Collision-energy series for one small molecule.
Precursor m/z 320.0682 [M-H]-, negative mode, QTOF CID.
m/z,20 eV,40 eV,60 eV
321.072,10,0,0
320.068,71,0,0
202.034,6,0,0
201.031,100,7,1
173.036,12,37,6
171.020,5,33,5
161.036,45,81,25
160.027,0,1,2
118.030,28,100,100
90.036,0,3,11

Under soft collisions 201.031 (C10H5N2O3-) leads; under hard collisions 118.030 (C7H4NO-) leads.
Which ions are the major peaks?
201.031 C10H5N2O3-; 173.036 C9H5N2O2-; 171.020 C9H3N2O2-; 161.036 C8H5N2O2-; 118.030 C7H4NO-; 90.036 C6H4N-
Top-ranked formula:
C17H11N3O4
Structure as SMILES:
N#Cc1ccc(OCC(=O)Nc2cccc3c2C(=O)NC3=O)cc1
